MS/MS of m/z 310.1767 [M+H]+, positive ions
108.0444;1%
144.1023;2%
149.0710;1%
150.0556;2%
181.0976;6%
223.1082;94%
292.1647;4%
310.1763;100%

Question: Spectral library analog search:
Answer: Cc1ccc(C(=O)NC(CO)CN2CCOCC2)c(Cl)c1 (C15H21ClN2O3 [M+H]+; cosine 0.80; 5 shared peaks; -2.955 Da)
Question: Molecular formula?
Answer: C15H23N3O4
Question: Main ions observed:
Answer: 292.1647 C15H22N3O3+; 223.1082 C11H15N2O3+; 181.0976 C9H13N2O2+
Question: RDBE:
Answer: 6
Question: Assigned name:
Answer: 3-cyclopropyl-N-[1-hydroxy-3-(morpholin-4-yl)propan-2-yl]-5-methyl-1,2-oxazole-4-carboxamide
Question: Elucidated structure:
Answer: Cc1onc(C2CC2)c1C(=O)NC(CO)CN1CCOCC1
Question: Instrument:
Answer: Bruker timsTOF Pro 2
Question: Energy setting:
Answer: 20 eV
Question: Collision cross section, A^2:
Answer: 172.0
